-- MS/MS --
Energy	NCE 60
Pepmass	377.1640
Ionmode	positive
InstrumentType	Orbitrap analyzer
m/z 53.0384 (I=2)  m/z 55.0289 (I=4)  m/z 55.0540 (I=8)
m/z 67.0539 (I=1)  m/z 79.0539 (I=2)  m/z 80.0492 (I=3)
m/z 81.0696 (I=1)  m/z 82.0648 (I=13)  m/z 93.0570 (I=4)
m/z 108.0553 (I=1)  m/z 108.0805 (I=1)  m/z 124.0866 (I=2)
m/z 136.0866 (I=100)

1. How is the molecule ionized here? [M+H]+
2. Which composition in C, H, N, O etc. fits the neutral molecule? C16H18F2N8O
3. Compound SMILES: c1nn(Cc2nnc3n2CCCC3)cc1NC(=O)c1ccnn1CC(F)F
